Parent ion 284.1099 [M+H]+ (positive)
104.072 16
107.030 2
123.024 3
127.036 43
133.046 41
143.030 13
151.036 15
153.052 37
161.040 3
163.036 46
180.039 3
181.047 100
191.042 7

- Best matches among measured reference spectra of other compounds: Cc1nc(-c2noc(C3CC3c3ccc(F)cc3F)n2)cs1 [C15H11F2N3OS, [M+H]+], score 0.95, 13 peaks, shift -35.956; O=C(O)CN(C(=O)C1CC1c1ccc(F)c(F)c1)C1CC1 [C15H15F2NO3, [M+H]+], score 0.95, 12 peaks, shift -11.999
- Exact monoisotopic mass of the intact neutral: 283.1020
- So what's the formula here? C14H15F2NO3
- Determine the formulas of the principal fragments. 181.047 C10H7F2O+, 163.036 C10H5F2+, 153.052 C9H7F2+, 151.036 C9H5F2+, 127.036 C7H5F2+, 104.072 C4H10NO2+
- Rings/DBs: 7
- Identify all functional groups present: carboxylic acid, amide, benzene ring, aryl fluoride
- Write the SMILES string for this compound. CC(C(=O)O)N(C)C(=O)C1CC1c1ccc(F)cc1F
- Instrument: Bruker timsTOF Pro 2
- Collision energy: 20/40/60 eV combined
- Collision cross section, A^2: 161.8
